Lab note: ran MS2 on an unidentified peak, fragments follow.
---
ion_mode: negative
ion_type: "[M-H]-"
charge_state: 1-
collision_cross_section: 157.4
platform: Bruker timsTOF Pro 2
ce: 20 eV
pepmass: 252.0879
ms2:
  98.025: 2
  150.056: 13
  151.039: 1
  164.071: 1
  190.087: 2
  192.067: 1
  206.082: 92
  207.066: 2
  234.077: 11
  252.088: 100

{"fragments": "234.077 C12H12NO4-, 206.082 C11H12NO3-, 150.056 C8H8NO2-", "neutral_losses": "H2O (water) to 234.077; CH2O2 (formic acid (or H2O + CO)) to 206.082", "formula": "C12H15NO5", "smiles": "COc1cccc(C(=O)NCC(C)(O)C(=O)O)c1"}
